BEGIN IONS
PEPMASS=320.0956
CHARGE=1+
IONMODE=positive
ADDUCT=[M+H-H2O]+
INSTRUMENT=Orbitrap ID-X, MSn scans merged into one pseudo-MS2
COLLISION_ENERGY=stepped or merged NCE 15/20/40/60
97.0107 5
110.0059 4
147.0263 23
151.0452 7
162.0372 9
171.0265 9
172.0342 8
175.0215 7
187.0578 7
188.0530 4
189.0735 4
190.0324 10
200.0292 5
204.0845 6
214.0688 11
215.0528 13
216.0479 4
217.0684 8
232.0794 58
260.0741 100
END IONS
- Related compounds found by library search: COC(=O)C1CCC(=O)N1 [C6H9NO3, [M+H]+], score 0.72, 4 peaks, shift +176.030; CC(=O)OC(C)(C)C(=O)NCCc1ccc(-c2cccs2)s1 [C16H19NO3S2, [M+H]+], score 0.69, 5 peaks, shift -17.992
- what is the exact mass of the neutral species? 337.0984
- Candidate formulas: C10H18F3NO8 (+1.3 ppm), C16H19NO5S (+1.5 ppm), C13H18ClF2N3O3 (-4.7 ppm); 35 CHNOPSFCl formulas within 5 ppm
- Assigned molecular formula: C16H19NO5S
- Key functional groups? ester; amide; alcohol; furan; thiophene
- Canonical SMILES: N(CC(O)(c1ccco1)c1cccs1)C(=O)C(C)(C)OC(C)=O
